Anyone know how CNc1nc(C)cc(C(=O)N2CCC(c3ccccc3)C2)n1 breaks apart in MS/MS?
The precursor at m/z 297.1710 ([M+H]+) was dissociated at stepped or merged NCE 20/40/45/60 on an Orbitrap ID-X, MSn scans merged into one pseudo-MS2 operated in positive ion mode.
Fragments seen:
strong (>30%): 95.0602 122.0710 297.1711
medium (5-30%): 57.0447 68.0493 81.0445 91.0541 131.0854 179.0928
weak (<5%): 51.0229 54.0337 66.0212 78.0337 124.0868 129.0697
